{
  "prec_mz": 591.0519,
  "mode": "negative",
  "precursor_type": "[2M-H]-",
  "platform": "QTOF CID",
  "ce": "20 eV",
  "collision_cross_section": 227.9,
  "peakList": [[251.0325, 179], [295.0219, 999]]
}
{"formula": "C12H12N2O3S2", "name": "2-{[(2,5-dimethylthiophen-3-yl)formamido]methyl}-1,3-thiazole-4-carboxylic acid", "smiles": "Cc1cc(C(=O)NCc2nc(C(=O)O)cs2)c(C)s1"}
